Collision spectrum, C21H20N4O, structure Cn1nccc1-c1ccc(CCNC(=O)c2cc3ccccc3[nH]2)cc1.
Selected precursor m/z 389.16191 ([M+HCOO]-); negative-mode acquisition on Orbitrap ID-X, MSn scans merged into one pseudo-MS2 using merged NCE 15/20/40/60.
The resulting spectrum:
|m/e|relative abundance|ion|
|---:|---:|---:|
|159.05594|100|C9H7N2O-|
|343.15542|39|C21H19N4O-|
|41.99815|11|CNO-|
|116.05029|6|C8H6N-|
|171.09187|4|C11H11N2-|
|321.01617|4||
|156.06838|3|C10H8N2-|
|117.04563|2||
